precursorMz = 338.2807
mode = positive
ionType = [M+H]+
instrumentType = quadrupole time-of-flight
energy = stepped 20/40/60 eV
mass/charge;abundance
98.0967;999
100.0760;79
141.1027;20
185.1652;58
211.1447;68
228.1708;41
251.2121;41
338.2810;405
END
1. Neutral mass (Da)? 337.2729
2. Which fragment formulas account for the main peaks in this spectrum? 228.1708 C11H22N3O2+; 211.1447 C11H19N2O2+; 185.1652 C10H21N2O+; 100.0760 C5H10NO+; 98.0967 C6H12N+
3. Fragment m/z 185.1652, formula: C10H21N2O+
4. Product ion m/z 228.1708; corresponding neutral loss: C8H14
5. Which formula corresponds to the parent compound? C19H35N3O2
6. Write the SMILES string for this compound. O=C(NC1CCCCCCC1)N1CCC(CN2CCOCC2)CC1
